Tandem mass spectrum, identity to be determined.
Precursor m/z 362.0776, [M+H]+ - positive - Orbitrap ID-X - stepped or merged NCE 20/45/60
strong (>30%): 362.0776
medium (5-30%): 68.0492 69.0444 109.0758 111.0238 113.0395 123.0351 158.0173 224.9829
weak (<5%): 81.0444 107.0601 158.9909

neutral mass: 361.0708
precursor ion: C14H15F3N3O3S+
fragments: 224.9829 C7H4F3O3S+, 109.0758 C6H9N2+, 107.0601 C6H7N2+, 69.0444 C3H5N2+, 68.0492 C4H6N+
formula: C14H14F3N3O3S
rdbe: 8
groups: sulfonamide, benzene ring, imidazole, trifluoromethyl
smiles: O=S(=O)(c1ccccc1OC(F)(F)F)N1CC(Cn2ccnc2)C1
name: 1-({1-[2-(trifluoromethoxy)benzenesulfonyl]azetidin-3-yl}methyl)-1H-imidazole
